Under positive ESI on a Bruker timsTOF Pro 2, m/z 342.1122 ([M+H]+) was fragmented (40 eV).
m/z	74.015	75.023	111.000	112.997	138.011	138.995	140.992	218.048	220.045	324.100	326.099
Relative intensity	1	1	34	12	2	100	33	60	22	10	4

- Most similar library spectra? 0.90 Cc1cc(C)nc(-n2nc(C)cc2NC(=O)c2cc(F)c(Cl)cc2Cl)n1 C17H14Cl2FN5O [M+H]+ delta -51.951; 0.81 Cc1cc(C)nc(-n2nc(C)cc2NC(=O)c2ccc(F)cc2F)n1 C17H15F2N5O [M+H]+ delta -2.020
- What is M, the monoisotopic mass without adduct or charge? 341.1043
- Candidate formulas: C20H17F2NS (-0.2 ppm), C17H16ClN5O (+1.7 ppm), C11H20FN3O6S (-2.2 ppm), C12H16ClF4N5 (+5.5 ppm), C10H19N3O10 (-6.2 ppm); 76 CHNOPSFCl formulas within 10 ppm
- Elemental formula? C17H16ClN5O
- Which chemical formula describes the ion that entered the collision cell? C17H17ClN5O+
- Key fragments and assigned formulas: 218.048 C11H9ClN3+, 138.995 C7H4ClO+, 111.000 C6H4Cl+
- what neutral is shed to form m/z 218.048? C6H8N2O
- Name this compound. 3-chloro-N-[1-(4,6-dimethylpyrimidin-2-yl)-3-methyl-1H-pyrazol-5-yl]benzamide
- SMILES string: C(=O)(Nc1cc(C)nn1-c1nc(C)cc(C)n1)c1cccc(Cl)c1
